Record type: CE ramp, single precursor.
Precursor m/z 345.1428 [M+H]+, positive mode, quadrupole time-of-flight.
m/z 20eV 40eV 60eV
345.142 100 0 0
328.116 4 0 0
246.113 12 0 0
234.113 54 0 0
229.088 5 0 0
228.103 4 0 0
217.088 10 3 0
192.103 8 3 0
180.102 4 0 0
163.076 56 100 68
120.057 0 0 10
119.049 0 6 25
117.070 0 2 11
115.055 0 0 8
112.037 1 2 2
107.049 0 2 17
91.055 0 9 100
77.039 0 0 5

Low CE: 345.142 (C16H20F3N2O3+) most intense. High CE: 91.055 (C7H7+) most intense.
FRAGMENTS: 246.113 C14H16NO3+; 234.113 C13H16NO3+; 163.076 C10H11O2+; 119.049 C8H7O+; 117.070 C9H9+; 107.049 C7H7O+; 91.055 C7H7+
FORMULA: C16H19F3N2O3
SMILES: O=C(NCCc1ccc2c(c1)OCCO2)C1CN(CC(F)(F)F)C1
